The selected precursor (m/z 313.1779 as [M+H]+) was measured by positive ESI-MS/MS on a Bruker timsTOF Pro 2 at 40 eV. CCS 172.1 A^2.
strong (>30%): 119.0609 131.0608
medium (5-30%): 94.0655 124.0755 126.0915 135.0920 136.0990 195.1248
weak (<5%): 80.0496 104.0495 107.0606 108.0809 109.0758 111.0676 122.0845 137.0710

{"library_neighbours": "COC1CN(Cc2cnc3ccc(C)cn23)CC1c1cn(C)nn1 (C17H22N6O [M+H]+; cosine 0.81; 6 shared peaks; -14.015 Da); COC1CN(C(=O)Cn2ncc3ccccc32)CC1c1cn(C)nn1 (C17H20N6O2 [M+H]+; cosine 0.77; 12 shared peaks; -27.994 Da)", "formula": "C16H20N6O", "precursor_ion": "C16H21N6O+", "fragments": "195.1248 C9H15N4O+, 131.0608 C8H7N2+, 122.0845 C7H10N2+, 119.0609 C7H7N2+, 94.0655 C6H8N+", "smiles": "COC1CN(Cc2cccc3nccn23)CC1c1cn(C)nn1"}
